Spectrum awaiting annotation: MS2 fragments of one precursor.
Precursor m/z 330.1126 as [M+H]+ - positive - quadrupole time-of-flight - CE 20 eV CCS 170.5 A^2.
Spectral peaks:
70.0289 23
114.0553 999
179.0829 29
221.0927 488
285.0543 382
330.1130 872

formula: C13H19N3O5S
smiles: CN(C)S(=O)(=O)Nc1cccc(OC(=O)N2CCOCC2)c1
